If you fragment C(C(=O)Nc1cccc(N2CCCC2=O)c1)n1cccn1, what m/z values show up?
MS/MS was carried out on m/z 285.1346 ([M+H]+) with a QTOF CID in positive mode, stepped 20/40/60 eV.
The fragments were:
strong (>30%): 81.045 177.103 189.103 285.135
medium (5-30%): 106.065 121.076 133.076 217.097 267.125
weak (<5%): 132.068 144.081 145.077 146.084 159.092 161.108 199.087
